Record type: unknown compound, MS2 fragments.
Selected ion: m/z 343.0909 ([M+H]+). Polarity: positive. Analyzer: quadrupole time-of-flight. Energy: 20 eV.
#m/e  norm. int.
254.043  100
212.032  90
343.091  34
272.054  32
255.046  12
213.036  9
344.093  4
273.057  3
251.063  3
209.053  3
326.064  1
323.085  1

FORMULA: C15H13F3N2O4
SMILES: Cc1onc(-c2ccc(C(F)(F)F)cc2)c1C(=O)OC(C)C(N)=O
